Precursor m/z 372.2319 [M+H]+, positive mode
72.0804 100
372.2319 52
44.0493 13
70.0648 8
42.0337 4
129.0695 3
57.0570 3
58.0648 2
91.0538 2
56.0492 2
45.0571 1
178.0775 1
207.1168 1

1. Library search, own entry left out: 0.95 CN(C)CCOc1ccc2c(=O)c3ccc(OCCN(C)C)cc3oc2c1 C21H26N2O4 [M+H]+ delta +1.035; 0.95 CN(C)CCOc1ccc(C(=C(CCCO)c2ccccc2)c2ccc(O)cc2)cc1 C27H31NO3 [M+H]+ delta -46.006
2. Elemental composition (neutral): C26H29NO
3. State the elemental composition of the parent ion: C26H30NO+
4. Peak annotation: 129.0695 C10H9+, 72.0804 C4H10N+, 70.0648 C4H8N+, 44.0493 C2H6N+, 42.0337 C2H4N+
5. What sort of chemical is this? Stilbenes
6. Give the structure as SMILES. CCC(=C(c1ccccc1)c1ccc(OCCN(C)C)cc1)c1ccccc1
7. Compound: tamoxifen
8. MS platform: Orbitrap ID-X
9. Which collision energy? merged NCE 20/30/60
